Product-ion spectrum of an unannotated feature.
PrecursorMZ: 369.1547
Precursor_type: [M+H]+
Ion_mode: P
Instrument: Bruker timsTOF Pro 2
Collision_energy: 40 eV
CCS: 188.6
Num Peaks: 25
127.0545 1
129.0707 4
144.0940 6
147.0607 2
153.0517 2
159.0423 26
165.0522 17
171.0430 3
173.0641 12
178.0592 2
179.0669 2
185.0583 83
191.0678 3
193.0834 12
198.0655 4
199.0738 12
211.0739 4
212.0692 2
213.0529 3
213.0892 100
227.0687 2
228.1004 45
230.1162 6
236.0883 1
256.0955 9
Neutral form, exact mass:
368.1460
Precursor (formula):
C17H20F3N4O2+
Annotate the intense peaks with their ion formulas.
228.1004 C12H13F3N+; 213.0892 C12H12F3+; 185.0583 C10H8F3+
Give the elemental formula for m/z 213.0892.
C12H12F3+
To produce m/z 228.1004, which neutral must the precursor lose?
C5H7N3O2
What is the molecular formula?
C17H19F3N4O2
Calculate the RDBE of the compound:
9
Functional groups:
urea, benzene ring, pyrrolidine, trifluoromethyl
Report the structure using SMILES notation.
Cc1nonc1CNC(=O)N1CCC(C)(c2ccc(C(F)(F)F)cc2)C1
